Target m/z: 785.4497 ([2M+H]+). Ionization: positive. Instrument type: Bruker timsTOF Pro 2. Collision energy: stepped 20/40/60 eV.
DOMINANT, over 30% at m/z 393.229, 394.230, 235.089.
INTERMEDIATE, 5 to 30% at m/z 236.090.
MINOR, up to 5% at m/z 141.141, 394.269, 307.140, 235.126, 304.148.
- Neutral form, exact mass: 392.2212
- What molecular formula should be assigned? C23H28N4O2
- What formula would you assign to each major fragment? 393.229 C23H29N4O2+
- Count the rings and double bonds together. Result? 12
- Structure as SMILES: CCC(CO)N1CCN(C(=O)c2ccc3c(c2)ncn3-c2cccc(C)c2)CC1
